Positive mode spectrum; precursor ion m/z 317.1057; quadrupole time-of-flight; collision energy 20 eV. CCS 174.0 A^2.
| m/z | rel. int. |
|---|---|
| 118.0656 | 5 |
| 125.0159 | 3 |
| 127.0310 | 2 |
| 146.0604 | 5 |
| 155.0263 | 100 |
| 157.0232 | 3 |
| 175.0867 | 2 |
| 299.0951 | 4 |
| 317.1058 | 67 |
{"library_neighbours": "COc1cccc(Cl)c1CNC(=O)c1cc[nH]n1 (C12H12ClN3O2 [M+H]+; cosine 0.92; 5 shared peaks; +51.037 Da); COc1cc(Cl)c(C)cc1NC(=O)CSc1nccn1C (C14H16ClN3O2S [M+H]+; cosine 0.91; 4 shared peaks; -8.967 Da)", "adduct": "[M+H]+", "neutral_mass": "316.0979", "candidate_formulas": "C17H17ClN2O2 (+1.8 ppm), C16H17N2O3P (+2.4 ppm), C15H22ClO3P (-3.4 ppm); 60 CHNOPSFCl formulas within 10 ppm", "formula": "C17H17ClN2O2", "fragments": "299.0951 C17H16ClN2O+; 155.0263 C8H8ClO+; 146.0604 C9H8NO+; 118.0656 C8H8N+", "rdbe": "10", "groups": "amide; methoxy; benzene ring; pyridine; aryl chloride", "smiles": "COc1c(Cl)cccc1CNC(=O)C1CCc2cccnc21"}
